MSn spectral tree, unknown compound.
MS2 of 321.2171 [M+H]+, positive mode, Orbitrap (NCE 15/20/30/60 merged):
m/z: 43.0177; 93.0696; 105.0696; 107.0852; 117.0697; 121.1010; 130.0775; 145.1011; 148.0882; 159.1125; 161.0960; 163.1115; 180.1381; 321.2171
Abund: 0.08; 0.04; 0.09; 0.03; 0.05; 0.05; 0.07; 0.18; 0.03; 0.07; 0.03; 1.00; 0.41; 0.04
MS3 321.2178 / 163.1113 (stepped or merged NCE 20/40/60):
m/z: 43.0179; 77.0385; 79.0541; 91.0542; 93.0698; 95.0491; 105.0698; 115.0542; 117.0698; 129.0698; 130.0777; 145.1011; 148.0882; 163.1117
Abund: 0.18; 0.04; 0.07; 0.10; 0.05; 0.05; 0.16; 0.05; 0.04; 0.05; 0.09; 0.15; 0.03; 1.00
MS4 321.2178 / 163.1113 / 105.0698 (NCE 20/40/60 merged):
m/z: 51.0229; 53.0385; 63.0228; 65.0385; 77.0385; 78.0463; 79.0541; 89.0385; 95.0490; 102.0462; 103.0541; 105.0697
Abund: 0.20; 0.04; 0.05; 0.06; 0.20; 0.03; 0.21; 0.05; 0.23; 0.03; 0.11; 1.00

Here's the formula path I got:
C18H29N2O3+, minus C7H14N2O2 gives C11H15O+, minus C3H6O gives C8H9+
Question: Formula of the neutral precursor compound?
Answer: C18H28N2O3
Question: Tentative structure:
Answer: Cc1cc2c(o1)CC(C)(C)CC2NC(=O)NC1CCC(O)CC1
